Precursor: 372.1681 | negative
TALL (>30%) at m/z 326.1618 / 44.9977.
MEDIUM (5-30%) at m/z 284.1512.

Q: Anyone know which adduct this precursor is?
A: [M+HCOO]-
Q: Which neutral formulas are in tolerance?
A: C17H21N5O2 (+1.1 ppm), C13H26FNO7 (+1.7 ppm), C12H22ClN9 (+3.8 ppm); 13 CHNOPSFCl formulas within 5 ppm
Q: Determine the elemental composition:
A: C17H21N5O2
Q: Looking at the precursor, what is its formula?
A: C18H22N5O4-
Q: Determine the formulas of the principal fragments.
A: 326.1618 C17H20N5O2-, 284.1512 C15H18N5O-
Q: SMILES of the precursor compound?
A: C1CCCN(C(C)=O)C1C(=O)NCc1cccc(-n2cncn2)c1
Q: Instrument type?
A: Orbitrap ID-X
Q: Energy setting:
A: NCE 20
